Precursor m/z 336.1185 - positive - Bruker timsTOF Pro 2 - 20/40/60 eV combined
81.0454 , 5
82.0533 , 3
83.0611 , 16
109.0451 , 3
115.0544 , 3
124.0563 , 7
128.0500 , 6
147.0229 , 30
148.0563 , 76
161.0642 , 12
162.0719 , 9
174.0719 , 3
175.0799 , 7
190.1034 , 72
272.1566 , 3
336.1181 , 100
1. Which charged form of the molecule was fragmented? [M+H]+
2. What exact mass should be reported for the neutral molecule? 335.1104
3. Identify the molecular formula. C16H18FN3O2S
4. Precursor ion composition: C16H19FN3O2S+
5. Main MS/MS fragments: 190.1034 C12H13FN+; 148.0563 C9H7FN+; 83.0611 C4H7N2+
6. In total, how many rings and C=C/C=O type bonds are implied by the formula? 9
7. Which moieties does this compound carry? aniline nitrogen; sulfonamide; benzene ring; pyrazole; aryl fluoride
8. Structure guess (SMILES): Cn1nccc1S(=O)(=O)N1CC2(CCCC2)c2cccc(F)c21
